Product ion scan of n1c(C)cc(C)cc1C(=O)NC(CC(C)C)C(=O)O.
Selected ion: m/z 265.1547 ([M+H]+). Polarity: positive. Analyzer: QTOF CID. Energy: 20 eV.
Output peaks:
[106.0655, 15]
[134.0605, 11]
[152.0712, 4]
[163.0870, 2]
[201.1394, 4]
[219.1501, 100]
[265.1553, 24]
